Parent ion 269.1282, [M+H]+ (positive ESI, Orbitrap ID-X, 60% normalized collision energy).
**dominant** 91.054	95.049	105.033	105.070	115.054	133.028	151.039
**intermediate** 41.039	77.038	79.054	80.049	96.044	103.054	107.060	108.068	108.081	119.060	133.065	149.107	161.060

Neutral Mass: 268.1212
Precursor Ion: C16H17N2O2+
Formula: C16H16N2O2
Rdbe: 10
Smiles: CN(C(=O)c1ccccc1OC1CC1)c1ccccn1
